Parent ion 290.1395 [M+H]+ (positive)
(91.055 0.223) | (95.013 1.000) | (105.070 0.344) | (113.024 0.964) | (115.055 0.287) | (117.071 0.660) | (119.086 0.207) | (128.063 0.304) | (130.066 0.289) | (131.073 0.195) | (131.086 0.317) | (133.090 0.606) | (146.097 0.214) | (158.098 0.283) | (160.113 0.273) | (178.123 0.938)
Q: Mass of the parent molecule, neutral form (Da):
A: 289.1314
Q: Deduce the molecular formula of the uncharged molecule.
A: C16H19NO4
Q: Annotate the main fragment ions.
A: 178.123 C11H16NO+, 133.090 C9H11N+, 131.086 C10H11+, 128.063 C10H8+, 117.071 C9H9+, 113.024 C5H5O3+, 105.070 C8H9+, 95.013 C5H3O2+
Q: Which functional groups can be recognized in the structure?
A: carboxylic acid; amide; benzene ring; morpholine
Q: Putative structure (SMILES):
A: Cc1ccccc1C1CN(C(=O)C2(C(=O)O)CC2)CCO1
Q: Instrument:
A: Bruker timsTOF Pro 2
Q: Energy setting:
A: 40 eV
Q: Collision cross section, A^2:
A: 166.2
